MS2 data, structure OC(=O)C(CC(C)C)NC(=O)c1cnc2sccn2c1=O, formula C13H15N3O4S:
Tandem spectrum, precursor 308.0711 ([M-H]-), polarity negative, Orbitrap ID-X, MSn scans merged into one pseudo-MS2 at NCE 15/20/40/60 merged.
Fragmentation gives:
strong (>30%): 149.0232 206.0934 264.0806
medium (5-30%): 41.9983 99.0023 162.1035 220.0910 308.0705
